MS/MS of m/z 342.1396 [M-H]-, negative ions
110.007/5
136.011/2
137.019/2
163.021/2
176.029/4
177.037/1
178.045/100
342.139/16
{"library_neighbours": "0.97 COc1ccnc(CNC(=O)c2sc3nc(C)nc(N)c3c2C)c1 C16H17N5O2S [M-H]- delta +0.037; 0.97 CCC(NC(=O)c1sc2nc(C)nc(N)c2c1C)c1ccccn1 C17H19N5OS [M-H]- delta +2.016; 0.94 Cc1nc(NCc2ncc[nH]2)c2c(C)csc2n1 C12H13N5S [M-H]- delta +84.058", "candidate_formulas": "C17H21N5OS (+0.6 ppm), C11H23F2N5O3S (-6.1 ppm), C13H27ClFN3O2S (-8.1 ppm); 48 CHNOPSFCl formulas within 10 ppm", "formula": "C17H21N5OS", "groups": "amide; thiophene; pyrimidine", "smiles": "CCCn1ccc(CNC(=O)c2sc3nc(C)nc(N)c3c2C)c1", "instrument": "Bruker timsTOF Pro 2", "collision_energy": "20/40/60 eV combined", "ccs": "191.2"}
